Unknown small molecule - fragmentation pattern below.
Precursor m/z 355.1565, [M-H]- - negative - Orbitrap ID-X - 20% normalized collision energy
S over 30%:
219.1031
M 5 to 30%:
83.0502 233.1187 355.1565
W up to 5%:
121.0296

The [M-H]- assignment implies a neutral mass of 355.1565 + 1.0073 = 356.1638 Da.
Tolerance 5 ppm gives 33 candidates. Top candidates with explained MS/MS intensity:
C18H25FO6 +0.7 ppm, 100%
C14H24N6O3S +2.0 ppm, 100%
C21H24O5 +3.9 ppm, 100%
Tie-break: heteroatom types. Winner C21H24O5 (+3.9 ppm, RDBE 10); runner-up C18H25FO6 needs more element kinds.
Observed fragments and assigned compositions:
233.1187 C14H17O3-, loss of C7H6O2
219.1031 C13H15O3-, loss of C8H8O2
121.0296 C7H5O2-, loss of C14H18O3
83.0502 C5H7O-, loss of C16H16O4
Natural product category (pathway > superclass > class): Shikimates and Phenylpropanoids; Diarylheptanoids
Name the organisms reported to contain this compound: Zingiber officinale
Pretty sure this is Gingerenone A, C21H24O5, SMILES COc1cc(CCC=CC(=O)CCc2ccc(O)c(OC)c2)ccc1O.
